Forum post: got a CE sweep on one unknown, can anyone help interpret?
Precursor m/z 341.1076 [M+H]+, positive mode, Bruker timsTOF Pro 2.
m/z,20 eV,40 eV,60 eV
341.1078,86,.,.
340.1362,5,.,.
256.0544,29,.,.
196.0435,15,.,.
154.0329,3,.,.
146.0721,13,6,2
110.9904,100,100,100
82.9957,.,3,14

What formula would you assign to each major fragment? 196.0435 C9H10NO2S+, 146.0721 C8H8N3+, 110.9904 C5H3OS+, 82.9957 C4H3S+
What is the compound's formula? C17H16N4O2S
Suggested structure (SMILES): c1ccccc1-n1ncnc1C1COCCN1C(=O)c1ccsc1
